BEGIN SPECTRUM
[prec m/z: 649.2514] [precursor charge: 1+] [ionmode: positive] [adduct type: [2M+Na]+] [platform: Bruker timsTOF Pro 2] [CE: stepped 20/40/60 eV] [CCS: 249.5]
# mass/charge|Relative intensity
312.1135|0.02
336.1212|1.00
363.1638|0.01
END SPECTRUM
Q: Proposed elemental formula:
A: C18H19NO4
